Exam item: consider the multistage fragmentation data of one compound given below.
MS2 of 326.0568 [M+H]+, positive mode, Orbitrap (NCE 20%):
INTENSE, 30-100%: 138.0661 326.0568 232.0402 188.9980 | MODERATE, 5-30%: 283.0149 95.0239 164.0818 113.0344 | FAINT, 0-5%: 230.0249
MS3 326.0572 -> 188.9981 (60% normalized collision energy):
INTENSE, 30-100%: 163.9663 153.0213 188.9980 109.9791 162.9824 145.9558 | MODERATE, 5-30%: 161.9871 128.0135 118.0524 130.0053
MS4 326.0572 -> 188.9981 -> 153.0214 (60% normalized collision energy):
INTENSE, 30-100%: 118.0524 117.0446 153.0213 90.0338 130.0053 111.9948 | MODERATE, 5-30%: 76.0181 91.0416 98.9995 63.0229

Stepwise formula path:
C13H14Cl2N5O+ -(C6H7N3O)-> C7H7Cl2N2+ -(ClH)-> C7H6ClN2+
Q: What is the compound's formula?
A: C13H13Cl2N5O
Q: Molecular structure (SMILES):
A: O=C(c1ccn[nH]1)N1CCN(c2ncc(Cl)cc2Cl)CC1
